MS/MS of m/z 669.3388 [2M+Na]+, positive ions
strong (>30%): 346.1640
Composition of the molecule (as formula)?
C18H21N5O
Peak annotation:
346.1640 C18H21N5NaO+
Instrument:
Bruker timsTOF Pro 2
CE:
stepped 20/40/60 eV
Collision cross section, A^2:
267.0
